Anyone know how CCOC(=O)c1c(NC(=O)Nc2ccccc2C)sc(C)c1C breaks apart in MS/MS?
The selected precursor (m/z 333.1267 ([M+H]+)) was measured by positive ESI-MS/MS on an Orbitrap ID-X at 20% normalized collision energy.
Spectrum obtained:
strong (>30%): 287.0850 154.0320
medium (5-30%): 226.0532 200.0739
weak (<5%): 198.0219 180.0115 108.0807
